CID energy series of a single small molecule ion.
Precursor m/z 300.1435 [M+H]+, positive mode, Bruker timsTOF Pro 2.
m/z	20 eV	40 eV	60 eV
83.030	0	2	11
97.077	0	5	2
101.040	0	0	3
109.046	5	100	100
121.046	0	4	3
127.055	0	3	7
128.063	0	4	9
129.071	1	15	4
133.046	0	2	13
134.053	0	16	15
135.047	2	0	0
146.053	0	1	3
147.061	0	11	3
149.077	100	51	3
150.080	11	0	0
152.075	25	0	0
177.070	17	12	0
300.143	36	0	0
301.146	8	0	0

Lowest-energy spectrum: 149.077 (C10H10F+) on top. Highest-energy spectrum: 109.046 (C7H6F+) on top.
Which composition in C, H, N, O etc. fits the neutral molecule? C15H22FNO2S
Structure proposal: Fc1ccc(C2CC(NC(C)CS(=O)(=O)CC)C2)cc1
